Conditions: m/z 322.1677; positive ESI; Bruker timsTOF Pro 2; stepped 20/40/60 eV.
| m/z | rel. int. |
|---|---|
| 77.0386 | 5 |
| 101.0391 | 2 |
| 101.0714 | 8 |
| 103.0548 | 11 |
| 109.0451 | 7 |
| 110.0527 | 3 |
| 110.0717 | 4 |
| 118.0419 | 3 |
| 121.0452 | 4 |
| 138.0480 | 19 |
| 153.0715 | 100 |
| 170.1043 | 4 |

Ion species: [M+H]+
Monoisotopic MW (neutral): 321.1601
Main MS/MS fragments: 153.0715 C9H10FO+, 109.0451 C7H6F+, 103.0548 C8H7+, 101.0714 C4H9N2O+, 77.0386 C6H5+
Determine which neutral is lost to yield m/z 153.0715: C6H11N5O
Predicted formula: C15H20FN5O2
Suggested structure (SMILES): COc1ccc(C(C)NC(=O)NCCCn2cncn2)cc1F
Q: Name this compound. 1-[1-(3-fluoro-4-methoxyphenyl)ethyl]-3-[3-(1H-1,2,4-triazol-1-yl)propyl]urea
